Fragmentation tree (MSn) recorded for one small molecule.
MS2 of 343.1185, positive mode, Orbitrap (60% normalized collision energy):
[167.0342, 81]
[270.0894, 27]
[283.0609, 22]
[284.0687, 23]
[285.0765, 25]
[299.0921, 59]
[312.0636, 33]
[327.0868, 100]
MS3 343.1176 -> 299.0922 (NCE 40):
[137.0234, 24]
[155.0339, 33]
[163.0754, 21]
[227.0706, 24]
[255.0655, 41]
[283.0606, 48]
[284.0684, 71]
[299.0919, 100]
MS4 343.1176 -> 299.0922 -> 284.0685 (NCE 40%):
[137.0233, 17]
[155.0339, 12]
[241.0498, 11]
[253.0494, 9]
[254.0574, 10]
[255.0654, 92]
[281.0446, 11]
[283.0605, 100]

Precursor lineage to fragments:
C19H19O6+ -(C2H4O)-> C17H15O5+ -(CH3)-> C16H12O5+
Adduct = [M+H]+
Formula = C19H18O6
Name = 5,7,3',4'-Tetramethoxyflavone
Smiles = COc1cc(OC)c2c(=O)cc(-c3ccc(OC)c(OC)c3)oc2c1
